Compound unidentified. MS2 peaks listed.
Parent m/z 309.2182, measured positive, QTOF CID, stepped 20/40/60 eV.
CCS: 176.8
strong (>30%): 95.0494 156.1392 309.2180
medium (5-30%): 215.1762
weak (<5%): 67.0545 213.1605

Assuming [M+H]+, what neutral mass results? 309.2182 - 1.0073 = 308.2109 Da.
Searched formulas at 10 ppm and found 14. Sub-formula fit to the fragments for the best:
C10H28N8OS +0.8 ppm, 42%
C17H28N2O3 +3.0 ppm, 100%
C15H25FN6 -5.0 ppm, 59%
C11H29N6O2P +6.4 ppm, 42%
C10H25FN8O2 +8.0 ppm, 42%
A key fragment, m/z 156.1392, matches C9H18NO+ derived from C17H28N2O3 and has no counterpart in C15H25FN6.
Fragment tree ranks C17H28N2O3 first (+3.0 ppm, RDBE 5).
Top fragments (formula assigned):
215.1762 C11H23N2O2+, loss of C6H6O
156.1392 C9H18NO+, loss of C8H11NO2
95.0494 C6H7O+, loss of C11H22N2O2
Our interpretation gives 2-[3-(hydroxymethyl)-3-propylpyrrolidin-1-yl]-N-methyl-N-[(5-methylfuran-2-yl)methyl]acetamide (C17H28N2O3): CCCC1(CO)CCN(CC(=O)N(C)Cc2ccc(C)o2)C1
